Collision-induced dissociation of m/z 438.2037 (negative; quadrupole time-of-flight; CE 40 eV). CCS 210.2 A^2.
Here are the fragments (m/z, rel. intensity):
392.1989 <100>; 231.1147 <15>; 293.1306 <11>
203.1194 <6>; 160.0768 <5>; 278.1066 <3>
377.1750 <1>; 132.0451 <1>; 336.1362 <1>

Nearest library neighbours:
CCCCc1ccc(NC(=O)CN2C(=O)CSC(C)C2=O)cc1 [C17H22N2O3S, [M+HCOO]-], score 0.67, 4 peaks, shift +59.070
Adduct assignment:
[M+HCOO]-
Mass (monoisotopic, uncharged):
393.2052
Which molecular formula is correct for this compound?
C23H27N3O3
Looking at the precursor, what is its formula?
C24H28N3O5-
Assign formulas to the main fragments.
392.1989 C23H26N3O3-; 293.1306 C18H17N2O2-; 231.1147 C13H15N2O2-; 203.1194 C12H15N2O-; 160.0768 C10H10NO-
Can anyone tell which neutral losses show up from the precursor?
CH2O2 (formic acid from the adduct) to 392.1989
Compound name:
N-({3-[(butan-2-yl)carbamoyl]phenyl}methyl)-3,3-dimethyl-2-oxo-2,3-dihydro-1H-indole-6-carboxamide
SMILES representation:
CCC(C)NC(=O)c1cccc(CNC(=O)c2ccc3c(c2)NC(=O)C3(C)C)c1
